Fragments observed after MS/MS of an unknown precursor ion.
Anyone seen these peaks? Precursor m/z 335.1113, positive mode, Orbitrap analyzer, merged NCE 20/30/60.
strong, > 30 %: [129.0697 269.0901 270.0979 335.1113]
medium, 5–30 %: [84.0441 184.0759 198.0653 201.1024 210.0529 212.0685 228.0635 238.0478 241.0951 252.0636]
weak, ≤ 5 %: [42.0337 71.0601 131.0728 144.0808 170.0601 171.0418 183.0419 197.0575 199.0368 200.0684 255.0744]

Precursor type [M+H]+; M(neutral) = 335.1113 - 1.0073 = 334.1040 Da.
42 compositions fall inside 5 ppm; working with C16H13F3N4O (-0.4 ppm; RDBE 11).
How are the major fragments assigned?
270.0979 C13H13F3N2O+, loss of C3HN2
269.0901 C13H12F3N2O+, loss of C3H2N2
252.0636 C13H9F3NO+, loss of C3H5N3
241.0951 C12H12F3N2+, loss of C4H2N2O
238.0478 C12H7F3NO+, loss of C4H7N3
210.0529 C11H7F3N+, loss of C5H7N3O
201.1024 C12H13N2O+, loss of C4HF3N2
199.0368 C10H6F3O+, loss of C6H8N4
184.0759 C12H10NO+, loss of C4H4F3N3
This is BQU57 (C16H13F3N4O): Cc1nn(C)c2c1C(c1ccc(C(F)(F)F)cc1)C(C#N)=C(N)O2
